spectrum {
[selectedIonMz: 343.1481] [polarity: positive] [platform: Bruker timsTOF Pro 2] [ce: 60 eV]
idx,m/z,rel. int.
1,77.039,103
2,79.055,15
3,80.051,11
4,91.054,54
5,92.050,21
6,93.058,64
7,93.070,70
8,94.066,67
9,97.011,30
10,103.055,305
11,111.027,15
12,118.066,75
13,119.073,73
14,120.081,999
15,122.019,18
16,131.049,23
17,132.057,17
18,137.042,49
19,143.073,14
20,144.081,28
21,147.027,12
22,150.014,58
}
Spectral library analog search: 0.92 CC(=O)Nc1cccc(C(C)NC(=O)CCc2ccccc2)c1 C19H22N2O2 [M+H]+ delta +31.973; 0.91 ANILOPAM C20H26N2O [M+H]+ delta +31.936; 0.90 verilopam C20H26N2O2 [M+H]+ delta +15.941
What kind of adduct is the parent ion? [M+H]+
Uncharged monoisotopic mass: 342.1402
Which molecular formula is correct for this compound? C19H22N2O2S
What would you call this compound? N-[1-(3-acetamidophenyl)ethyl]-2-(5-methylthiophen-2-yl)cyclopropane-1-carboxamide
Identify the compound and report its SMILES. c1cc(C2CC2C(=O)NC(C)c2cccc(NC(C)=O)c2)sc1C
